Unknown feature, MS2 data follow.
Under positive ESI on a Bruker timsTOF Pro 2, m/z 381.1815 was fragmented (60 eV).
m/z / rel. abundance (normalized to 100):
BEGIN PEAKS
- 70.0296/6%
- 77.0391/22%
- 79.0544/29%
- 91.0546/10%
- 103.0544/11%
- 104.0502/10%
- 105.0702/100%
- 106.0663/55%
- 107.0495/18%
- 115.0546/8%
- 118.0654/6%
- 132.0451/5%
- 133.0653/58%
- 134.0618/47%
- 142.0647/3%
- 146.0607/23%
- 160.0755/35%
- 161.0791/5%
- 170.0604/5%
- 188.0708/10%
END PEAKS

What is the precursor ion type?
[M+H]+
Formula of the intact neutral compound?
C22H24N2O4
Structure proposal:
Cc1c(NC(=O)C2COc3ccccc3C2)cccc1C(=O)N1CCOCC1
